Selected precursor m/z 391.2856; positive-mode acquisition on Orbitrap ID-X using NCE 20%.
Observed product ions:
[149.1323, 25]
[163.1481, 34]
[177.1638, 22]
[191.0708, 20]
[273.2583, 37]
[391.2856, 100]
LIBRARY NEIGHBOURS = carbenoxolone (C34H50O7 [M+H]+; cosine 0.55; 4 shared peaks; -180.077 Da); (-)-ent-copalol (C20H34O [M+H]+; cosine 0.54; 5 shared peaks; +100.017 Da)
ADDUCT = [M+H-H2O]+
NEUTRAL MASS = 408.2876
CANDIDATE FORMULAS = C20H36F4N4 (+3.1 ppm), C24H40O5 (+3.2 ppm), C18H33FN10 (+3.7 ppm), C23H41N2O2P (-4.1 ppm), C15H37FN10S (-4.5 ppm); 15 CHNOPSFCl formulas within 5 ppm
FORMULA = C24H40O5
FRAGMENTS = 273.2583 C20H33+, 177.1638 C13H21+, 163.1481 C12H19+, 149.1323 C11H17+
NAME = 4-((5-(6-Hydroxy-5,5,8a-trimethyl-2-methylenedecahydro-1-naphthalenyl)-3-methylpentyl)oxy)-4-oxobutanoic acid
SMILES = C=C1CCC2C(C)(C)C(O)CCC2(C)C1CCC(C)CCOC(=O)CCC(=O)O
